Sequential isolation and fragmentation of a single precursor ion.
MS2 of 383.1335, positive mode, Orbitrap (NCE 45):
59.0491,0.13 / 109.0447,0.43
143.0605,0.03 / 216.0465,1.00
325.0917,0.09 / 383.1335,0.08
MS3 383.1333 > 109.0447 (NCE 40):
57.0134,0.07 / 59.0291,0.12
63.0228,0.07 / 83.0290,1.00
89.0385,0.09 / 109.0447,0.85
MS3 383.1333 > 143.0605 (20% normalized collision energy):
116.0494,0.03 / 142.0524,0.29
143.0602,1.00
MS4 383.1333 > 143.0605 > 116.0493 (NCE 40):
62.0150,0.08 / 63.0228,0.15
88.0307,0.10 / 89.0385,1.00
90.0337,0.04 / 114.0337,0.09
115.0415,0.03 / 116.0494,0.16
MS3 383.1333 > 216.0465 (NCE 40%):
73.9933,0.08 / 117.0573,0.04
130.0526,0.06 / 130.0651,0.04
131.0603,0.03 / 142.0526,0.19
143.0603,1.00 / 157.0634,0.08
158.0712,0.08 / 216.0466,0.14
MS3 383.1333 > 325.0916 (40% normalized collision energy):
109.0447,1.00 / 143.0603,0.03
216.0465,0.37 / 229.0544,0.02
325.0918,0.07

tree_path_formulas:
C20H20FN4OS+ -(C13H14N4OS)-> C7H6F+
C20H20FN4OS+ -(C10H12FO)-> C10H8N4S+
C20H20FN4OS+ -(C3H6O)-> C17H14FN4S+
Question: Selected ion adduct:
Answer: [M+H]+
Question: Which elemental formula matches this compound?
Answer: C20H19FN4OS
Question: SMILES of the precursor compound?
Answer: COCCn1c(SCc2ccccc2F)nnc1-c1c[nH]c2ccccc12
